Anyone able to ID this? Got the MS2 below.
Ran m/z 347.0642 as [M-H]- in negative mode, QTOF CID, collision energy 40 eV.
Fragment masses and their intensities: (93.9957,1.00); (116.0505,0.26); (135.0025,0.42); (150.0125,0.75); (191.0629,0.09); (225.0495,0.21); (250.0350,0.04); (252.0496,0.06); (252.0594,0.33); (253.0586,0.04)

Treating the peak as [M-H]- leaves a neutral of 347.0642 + 1.0073 = 348.0715 Da.
Formula: C15H16N4O2S2, 0.0 ppm, RDBE 10 (one of 117 candidates at 10 ppm).
Annotated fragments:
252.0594 C14H10N3S-, loss of CH5NO2S
225.0495 C13H9N2S-, loss of C2H6N2O2S
150.0125 C6H4N3S-, loss of C9H11NO2S
135.0025 C6H3N2S-, loss of C9H12N2O2S
116.0505 C8H6N-, loss of C7H9N3O2S2
93.9957 CH4NO2S-, loss of C14H11N3S
Final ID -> C(c1ccccc1CNc1ncnc2ccsc12)S(=O)(=O)NC | C15H16N4O2S2
